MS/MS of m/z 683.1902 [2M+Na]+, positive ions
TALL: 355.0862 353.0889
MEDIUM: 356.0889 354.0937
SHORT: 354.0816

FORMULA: C15H15ClN6O
FRAGMENTS: 353.0889 C15H15ClN6NaO+
INSTRUMENT: Bruker timsTOF Pro 2
COLLISION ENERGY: stepped 20/40/60 eV
CCS: 267.9
